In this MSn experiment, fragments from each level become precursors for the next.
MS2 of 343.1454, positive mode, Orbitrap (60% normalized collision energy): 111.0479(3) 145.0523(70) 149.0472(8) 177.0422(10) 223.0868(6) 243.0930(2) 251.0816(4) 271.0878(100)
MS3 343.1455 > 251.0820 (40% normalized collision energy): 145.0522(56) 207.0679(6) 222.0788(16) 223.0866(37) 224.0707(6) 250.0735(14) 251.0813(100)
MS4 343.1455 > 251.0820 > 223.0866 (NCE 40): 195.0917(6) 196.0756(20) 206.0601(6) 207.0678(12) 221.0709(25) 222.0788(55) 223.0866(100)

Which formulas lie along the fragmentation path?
C19H20FN2O3+ -(C4H9FO)-> C15H11N2O2+ -(CO)-> C14H11N2O+
1. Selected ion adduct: [M+H]+
2. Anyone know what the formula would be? C19H19FN2O3
3. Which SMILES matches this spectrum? CC(C)(O)COc1ccc2c(Oc3ccc(N)cc3F)ccnc2c1
